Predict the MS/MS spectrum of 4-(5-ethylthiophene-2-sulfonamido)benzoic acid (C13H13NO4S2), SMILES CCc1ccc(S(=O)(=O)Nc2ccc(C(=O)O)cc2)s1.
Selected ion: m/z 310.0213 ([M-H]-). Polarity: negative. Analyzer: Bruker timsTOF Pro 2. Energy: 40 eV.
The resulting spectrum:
# Low abundance (below 5%)
127.0219 148.0228 168.0822 173.0311 186.0390
# Less abundant (5-30%)
91.0429 92.0505 110.0069 110.0195 125.0306 155.0048 187.0464 202.0695 294.9970 310.0211
# Abundant (above 30% of base peak)
111.0275 135.0325 251.0076 266.0314
Collision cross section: 169.4
